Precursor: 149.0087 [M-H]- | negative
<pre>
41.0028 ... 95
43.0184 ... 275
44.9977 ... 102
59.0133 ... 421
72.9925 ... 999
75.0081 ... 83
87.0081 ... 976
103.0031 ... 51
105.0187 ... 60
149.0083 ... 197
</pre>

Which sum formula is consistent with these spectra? C4H6O6. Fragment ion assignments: 105.0187 C3H5O4-, 87.0081 C3H3O3-, 75.0081 C2H3O3-, 72.9925 C2HO3-, 59.0133 C2H3O2-, 44.9977 CHO2-, 43.0184 C2H3O-, 41.0028 C2HO-. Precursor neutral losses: CO2 (carbon dioxide) to 105.0187. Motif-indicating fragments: 59.0133 = acetate or sugar cross-ring ion. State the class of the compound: Organooxygen compounds / Carbohydrates and carbohydrate conjugates. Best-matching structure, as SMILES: O=C(O)C(O)C(O)C(=O)O. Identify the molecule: Tartaric acid. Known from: Punica granatum, Vitis vinifera, among others. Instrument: Orbitrap ID-X. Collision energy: 30% (normalized).
